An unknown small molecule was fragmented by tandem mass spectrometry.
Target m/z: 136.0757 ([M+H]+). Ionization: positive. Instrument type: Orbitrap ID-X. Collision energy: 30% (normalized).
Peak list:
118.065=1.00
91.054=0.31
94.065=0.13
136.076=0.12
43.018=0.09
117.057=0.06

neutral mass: 135.0684
fragments: 118.065 C8H8N+, 94.065 C6H8N+, 91.054 C7H7+
neutral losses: H2O (water) to 118.065
formula: C8H9NO
rdbe: 5
groups: ketone, aniline nitrogen, benzene ring
name: 2'-Aminoacetophenone
smiles: c1cccc(N)c1C(C)=O
reported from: Vitis vinifera, Castanopsis cuspidata
